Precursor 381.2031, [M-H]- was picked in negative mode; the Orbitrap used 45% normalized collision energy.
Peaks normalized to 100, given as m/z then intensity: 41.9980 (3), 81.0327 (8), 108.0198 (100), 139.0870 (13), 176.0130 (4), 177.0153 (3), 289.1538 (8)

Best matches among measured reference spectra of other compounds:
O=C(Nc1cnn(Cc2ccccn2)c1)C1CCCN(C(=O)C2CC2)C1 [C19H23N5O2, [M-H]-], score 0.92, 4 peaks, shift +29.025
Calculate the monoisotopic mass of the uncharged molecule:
382.2117
MolecularFormula:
C20H26N6O2
Elemental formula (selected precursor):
C20H25N6O2-
Determine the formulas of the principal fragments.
289.1538 C14H19N5O2-, 139.0870 C7H11N2O-, 108.0198 C4H2N3O-
Indicative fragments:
41.9980 = cyanate
Please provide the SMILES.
c1cnccc1Cn1cc(NC(=O)C2CCCN(C(=O)N3CCCC3)C2)cn1
